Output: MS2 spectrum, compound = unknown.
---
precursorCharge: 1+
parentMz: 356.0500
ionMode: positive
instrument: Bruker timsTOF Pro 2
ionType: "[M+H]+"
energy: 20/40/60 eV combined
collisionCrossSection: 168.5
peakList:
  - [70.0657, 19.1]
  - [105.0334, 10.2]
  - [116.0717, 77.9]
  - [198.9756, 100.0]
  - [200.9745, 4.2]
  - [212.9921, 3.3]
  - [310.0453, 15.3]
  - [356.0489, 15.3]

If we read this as [M+H]+, the neutral should be 356.0500 - 1.0073 = 355.0427 Da.
Elemental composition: C15H18BrNO4, +2.3 ppm, RDBE 7.
Reading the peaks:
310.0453 C14H17BrNO2+, loss of formic acid (or H2O + CO) (CH2O2)
212.9921 C9H10BrO+, loss of C6H9NO3
198.9756 C8H8BrO+, loss of C7H11NO3
116.0717 C5H10NO2+, loss of C10H9BrO2
105.0334 C7H5O+, loss of C8H14BrNO3
70.0657 C4H8N+, loss of C11H11BrO4; pyrrolinium (proline/pyrrolidine immonium)
What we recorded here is 1-[3-(3-bromo-4-methoxyphenyl)propanoyl]pyrrolidine-2-carboxylic acid, with formula C15H18BrNO4 and SMILES O=C(CCc1ccc(OC)c(Br)c1)N1CCCC1C(=O)O.
